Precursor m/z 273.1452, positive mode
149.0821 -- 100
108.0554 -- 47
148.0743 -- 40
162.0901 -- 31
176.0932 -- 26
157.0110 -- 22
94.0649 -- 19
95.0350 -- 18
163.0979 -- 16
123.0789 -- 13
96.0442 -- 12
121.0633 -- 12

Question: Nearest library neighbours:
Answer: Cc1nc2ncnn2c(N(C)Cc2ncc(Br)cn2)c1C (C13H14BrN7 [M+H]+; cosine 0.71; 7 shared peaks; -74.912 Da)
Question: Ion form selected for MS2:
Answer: [M+H]+
Question: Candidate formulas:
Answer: C13H24N2S2 (-0.6 ppm), C13H16N6O (-2.3 ppm), C15H19F3O (-3.2 ppm), C10H22F2N2O2S (+3.4 ppm); 8 CHNOPSFCl formulas within 5 ppm
Question: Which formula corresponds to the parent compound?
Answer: C13H16N6O
Question: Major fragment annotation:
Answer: 176.0932 C8H10N5+; 149.0821 C7H9N4+; 148.0743 C7H8N4+; 96.0442 C5H6NO+
Question: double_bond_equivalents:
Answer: 9
Question: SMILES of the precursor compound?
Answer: n1oc(C)cc1CN(C)c1c(C)c(C)nc2ncnn12
Question: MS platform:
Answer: Orbitrap ID-X
Question: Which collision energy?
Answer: NCE 60
